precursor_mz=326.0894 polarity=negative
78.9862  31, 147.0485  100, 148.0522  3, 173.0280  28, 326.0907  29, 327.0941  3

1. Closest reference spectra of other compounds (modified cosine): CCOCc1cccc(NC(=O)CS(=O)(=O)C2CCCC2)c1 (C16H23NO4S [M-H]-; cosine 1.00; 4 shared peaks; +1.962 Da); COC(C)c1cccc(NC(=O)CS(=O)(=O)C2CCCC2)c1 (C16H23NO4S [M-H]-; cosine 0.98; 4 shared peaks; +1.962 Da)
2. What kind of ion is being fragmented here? [M-H]-
3. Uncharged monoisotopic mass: 327.0963
4. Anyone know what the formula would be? C15H21NO3S2
5. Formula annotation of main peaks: 173.0280 C7H9O3S-, 147.0485 C6H11O2S-, 78.9862 CH3O2S-
6. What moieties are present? amide, sulfone, thioether, benzene ring
7. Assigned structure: CSCc1ccc(NC(=O)CS(=O)(=O)C2CCCC2)cc1
8. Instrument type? Bruker timsTOF Pro 2
9. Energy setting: 20 eV
10. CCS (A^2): 181.6
